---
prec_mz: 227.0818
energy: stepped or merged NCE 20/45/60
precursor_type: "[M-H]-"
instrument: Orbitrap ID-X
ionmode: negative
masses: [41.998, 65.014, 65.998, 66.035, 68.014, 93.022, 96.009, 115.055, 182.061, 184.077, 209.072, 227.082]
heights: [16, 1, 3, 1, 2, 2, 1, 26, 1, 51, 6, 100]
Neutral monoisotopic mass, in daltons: 228.0899
Formula: C13H12N2O2
Annotated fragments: 209.072 C13H9N2O-, 184.077 C12H10NO-, 41.998 CNO-
Which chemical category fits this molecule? Pyridines and derivatives / Pyridinecarboxylic acids and derivatives
Biosynthetic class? Alkaloids > Nicotinic acid alkaloids
Proposed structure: NC(=O)c1c[nH]c(Cc2ccccc2)cc1=O
Name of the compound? Aspernigrin A
